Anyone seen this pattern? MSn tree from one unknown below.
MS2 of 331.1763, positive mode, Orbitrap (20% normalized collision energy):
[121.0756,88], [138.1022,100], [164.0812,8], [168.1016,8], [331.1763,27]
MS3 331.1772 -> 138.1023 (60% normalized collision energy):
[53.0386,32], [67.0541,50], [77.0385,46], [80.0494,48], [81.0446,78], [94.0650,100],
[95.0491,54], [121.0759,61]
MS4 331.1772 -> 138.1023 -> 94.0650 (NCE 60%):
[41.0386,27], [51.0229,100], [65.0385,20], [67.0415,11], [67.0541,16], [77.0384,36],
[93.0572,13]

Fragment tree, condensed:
C17H23N4O3+ -(C10H11NO3)-> C7H12N3+ -(CH4N2)-> C6H8N+
1. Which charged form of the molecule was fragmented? [M+H]+
2. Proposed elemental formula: C17H22N4O3
3. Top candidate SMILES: CCOc1ccc(NC(=O)NC2CCc3[nH]ncc3C2)cc1OC
